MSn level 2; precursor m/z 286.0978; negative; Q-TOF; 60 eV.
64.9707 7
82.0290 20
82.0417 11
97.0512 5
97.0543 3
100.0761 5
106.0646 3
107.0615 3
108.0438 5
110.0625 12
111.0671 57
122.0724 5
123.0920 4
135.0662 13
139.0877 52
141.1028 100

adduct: [M-H]-
formula: C10H17N5O3S
smiles: CNC(=O)C1CCCCN1S(=O)(=O)c1cnnn1C
